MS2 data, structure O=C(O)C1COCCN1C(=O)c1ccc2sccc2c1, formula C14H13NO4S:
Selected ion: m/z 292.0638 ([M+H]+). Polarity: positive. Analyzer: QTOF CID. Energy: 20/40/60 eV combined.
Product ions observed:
+++ 30-100%	133.0111 / 161.0061
++ 5-30%	89.0387 / 163.0014
+ 0-5%	135.0071
Ion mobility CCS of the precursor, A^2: 163.9
